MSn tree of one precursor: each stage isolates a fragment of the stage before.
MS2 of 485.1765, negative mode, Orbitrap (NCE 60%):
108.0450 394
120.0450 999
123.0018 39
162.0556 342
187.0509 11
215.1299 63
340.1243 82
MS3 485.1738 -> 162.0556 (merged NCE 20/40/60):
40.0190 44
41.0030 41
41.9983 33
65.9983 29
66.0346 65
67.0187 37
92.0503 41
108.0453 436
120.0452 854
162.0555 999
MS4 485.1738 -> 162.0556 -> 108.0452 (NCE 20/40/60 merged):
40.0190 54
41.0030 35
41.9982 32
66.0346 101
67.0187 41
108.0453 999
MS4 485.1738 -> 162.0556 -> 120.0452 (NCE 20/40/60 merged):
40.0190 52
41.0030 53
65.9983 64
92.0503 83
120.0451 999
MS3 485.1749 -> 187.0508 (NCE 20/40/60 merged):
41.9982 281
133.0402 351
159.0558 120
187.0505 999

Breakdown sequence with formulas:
C26H25N6O2S- -(C17H17N5S)-> C9H8NO2- -(C3H2O)-> C6H6NO-
C26H25N6O2S- -(C17H17N5S)-> C9H8NO2- -(C2H2O)-> C7H6NO-
Adduct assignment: [M-H]-
What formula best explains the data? C26H26N6O2S
Any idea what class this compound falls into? Piperazines
Translate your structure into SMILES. C=CC(=O)Nc1cccc(Oc2nc(Nc3ccc(N4CCN(C)CC4)cc3)nc3ccsc23)c1
Proposed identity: Olmutinib
